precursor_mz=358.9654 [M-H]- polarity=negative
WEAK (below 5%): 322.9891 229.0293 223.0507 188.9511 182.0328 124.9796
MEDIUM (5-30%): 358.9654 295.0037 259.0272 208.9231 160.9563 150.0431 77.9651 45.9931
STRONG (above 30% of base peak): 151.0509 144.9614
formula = C13H10Cl2N2O4S
smiles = c1cc([N+](=O)[O-])cc(C)c1NS(=O)(=O)c1cc(Cl)ccc1Cl
instrument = Orbitrap ID-X
collision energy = 45% (normalized)
